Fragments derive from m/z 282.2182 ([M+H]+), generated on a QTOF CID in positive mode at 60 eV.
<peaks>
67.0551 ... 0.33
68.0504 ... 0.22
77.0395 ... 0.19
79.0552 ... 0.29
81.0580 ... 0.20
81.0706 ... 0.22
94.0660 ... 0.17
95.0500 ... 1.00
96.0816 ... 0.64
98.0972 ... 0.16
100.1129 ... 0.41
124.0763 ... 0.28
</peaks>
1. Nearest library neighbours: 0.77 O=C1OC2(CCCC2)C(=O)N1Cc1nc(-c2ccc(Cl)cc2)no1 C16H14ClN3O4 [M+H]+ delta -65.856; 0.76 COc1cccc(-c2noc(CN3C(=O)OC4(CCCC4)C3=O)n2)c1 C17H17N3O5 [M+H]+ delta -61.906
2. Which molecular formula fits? C15H27N3O2
3. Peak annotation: 124.0763 C7H10NO+, 100.1129 C6H14N+, 96.0816 C6H10N+, 95.0500 C6H7O+, 81.0706 C6H9+, 79.0552 C6H7+, 68.0504 C4H6N+, 67.0551 C5H7+
4. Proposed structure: C1CCC(NCC(=O)N2CCCCCC2)C1C(=O)NC
5. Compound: 2-{[2-(azepan-1-yl)-2-oxoethyl]amino}-N-methylcyclopentane-1-carboxamide
